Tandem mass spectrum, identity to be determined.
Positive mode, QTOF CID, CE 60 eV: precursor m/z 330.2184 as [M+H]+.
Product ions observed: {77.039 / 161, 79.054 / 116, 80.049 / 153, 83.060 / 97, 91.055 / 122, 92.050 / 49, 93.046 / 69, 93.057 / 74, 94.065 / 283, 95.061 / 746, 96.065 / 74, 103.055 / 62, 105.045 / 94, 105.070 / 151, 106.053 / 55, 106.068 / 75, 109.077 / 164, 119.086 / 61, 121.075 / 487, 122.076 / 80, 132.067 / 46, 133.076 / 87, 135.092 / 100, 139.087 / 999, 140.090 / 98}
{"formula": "C19H27N3O2", "smiles": "Cc1ccc(C)c(OCCN2CC(CO)C(c3cnn(C)c3)C2)c1"}
